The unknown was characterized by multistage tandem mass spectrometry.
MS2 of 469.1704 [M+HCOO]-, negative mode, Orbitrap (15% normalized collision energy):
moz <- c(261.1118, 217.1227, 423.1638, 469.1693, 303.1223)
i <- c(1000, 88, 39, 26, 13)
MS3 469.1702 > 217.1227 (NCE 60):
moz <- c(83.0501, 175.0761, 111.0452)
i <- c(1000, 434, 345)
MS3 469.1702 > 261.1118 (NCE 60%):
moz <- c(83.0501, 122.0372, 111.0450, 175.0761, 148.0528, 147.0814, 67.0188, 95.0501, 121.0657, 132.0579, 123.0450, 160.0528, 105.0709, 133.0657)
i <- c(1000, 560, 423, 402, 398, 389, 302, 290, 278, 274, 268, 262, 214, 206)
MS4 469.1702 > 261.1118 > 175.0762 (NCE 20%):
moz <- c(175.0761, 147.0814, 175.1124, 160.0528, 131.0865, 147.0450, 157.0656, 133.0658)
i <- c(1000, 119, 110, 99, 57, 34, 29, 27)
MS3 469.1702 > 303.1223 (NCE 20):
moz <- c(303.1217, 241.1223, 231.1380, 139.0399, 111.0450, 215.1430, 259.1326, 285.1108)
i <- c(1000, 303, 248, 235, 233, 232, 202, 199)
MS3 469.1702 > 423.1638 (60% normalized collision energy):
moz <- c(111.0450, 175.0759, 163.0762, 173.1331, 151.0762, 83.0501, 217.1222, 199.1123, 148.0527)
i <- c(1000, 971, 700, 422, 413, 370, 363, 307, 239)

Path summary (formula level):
C22H29O11- -(C8H12O9)-> C14H17O2-
C22H29O11- -(C7H12O7)-> C15H17O4-
C22H29O11- -(C5H10O6)-> C17H19O5-
C22H29O11- -(CH2O2)-> C21H27O9-
- Molecular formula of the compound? C21H28O9
- Class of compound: Prenol lipids / Terpene lactones
- Structure, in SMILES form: C=C1C(=O)OC2C=C(C)CCC=C(C(=O)OC3OC(CO)C(O)C(O)C3O)CCC12
- Compound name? Ainsliaside B
- Usual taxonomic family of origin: Asteraceae
